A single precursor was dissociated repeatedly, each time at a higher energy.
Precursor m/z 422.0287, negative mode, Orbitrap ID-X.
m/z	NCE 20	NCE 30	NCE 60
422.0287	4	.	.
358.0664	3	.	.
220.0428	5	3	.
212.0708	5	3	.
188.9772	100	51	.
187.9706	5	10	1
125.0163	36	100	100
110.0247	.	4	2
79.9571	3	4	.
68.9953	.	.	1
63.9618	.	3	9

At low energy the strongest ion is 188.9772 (C7H6ClO2S-), but at high energy 125.0163 (C7H6Cl-) outgrows it.
adduct: [M-H]-
fragments: 188.9772 C7H6ClO2S-, 125.0163 C7H6Cl-
formula: C19H18ClNO4S2
smiles: O=C(NCCc1cccs1)c1ccc(CS(=O)(=O)Cc2ccccc2Cl)o1
